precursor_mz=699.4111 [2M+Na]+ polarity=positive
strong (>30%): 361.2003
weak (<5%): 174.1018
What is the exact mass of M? 338.2107. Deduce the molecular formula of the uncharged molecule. C20H26N4O. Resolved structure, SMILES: O=C(NCC1(Cc2ccccc2)CC1)N1CCC(n2cccn2)CC1. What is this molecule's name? N-[(1-benzylcyclopropyl)methyl]-4-(1H-pyrazol-1-yl)piperidine-1-carboxamide. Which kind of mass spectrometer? Bruker timsTOF Pro 2. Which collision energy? 40 eV. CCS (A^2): 259.6.
